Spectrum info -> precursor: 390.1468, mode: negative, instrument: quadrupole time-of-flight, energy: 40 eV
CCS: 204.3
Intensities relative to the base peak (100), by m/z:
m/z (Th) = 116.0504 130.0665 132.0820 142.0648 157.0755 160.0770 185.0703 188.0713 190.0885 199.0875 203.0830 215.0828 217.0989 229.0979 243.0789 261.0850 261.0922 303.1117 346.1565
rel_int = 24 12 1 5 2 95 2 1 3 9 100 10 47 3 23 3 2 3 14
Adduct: [M-H]-
Neutral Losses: CO2 (carbon dioxide) to 346.1565
Formula: C22H21N3O4
Rdbe: 14
Groups: carboxylic acid; amide; lactam; benzene ring; indole
Smiles: O=C(NC(Cc1c[nH]c2ccccc12)C(=O)O)c1ccc(N2CCCC2=O)cc1
Name: (2S)-3-(1H-indol-3-yl)-2-{[4-(2-oxopyrrolidin-1-yl)phenyl]formamido}propanoic acid
